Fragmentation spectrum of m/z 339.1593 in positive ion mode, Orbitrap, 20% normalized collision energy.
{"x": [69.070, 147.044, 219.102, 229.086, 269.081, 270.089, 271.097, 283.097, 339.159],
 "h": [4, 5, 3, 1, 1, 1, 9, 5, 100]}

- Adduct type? [M+H]+
- Empirical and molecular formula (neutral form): C21H22O4
- Assigned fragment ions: 283.097 C17H15O4+, 271.097 C16H15O4+, 147.044 C9H7O2+
- NEUTRAL_LOSSES: C4H8 (butene) to 283.097, C5H8 (isoprene (C5H8)) to 271.097
- Assign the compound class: Flavans
- What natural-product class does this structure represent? Shikimates and Phenylpropanoids > Flavonoids
- Name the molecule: Bavachinin
- Please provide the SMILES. c1cc(O)ccc1C1CC(=O)c2cc(CC=C(C)C)c(OC)cc2O1
- Family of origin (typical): Fabaceae
